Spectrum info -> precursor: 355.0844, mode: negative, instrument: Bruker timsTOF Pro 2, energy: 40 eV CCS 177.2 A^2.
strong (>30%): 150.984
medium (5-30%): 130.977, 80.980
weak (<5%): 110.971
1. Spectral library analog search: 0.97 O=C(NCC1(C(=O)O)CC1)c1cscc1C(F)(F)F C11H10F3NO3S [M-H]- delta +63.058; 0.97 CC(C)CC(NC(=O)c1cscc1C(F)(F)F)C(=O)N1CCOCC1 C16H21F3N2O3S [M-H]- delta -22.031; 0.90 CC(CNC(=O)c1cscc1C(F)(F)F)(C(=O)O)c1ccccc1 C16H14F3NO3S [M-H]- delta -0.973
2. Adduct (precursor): [M-H]-
3. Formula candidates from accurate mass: C15H15F3N4OS (-0.5 ppm), C13H18F2O9 (-0.6 ppm), C20H12N4O3 (+2.1 ppm), C10H18F5N2O4P (-2.1 ppm), C11H17N8O2PS (-4.5 ppm); 113 CHNOPSFCl formulas within 10 ppm
4. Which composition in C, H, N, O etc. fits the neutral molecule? C15H15F3N4OS
5. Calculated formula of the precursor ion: C15H14F3N4OS-
6. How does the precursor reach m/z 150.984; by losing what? C10H12N4O
7. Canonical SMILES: O=C(NCC1CCCN1c1cccnn1)c1cscc1C(F)(F)F
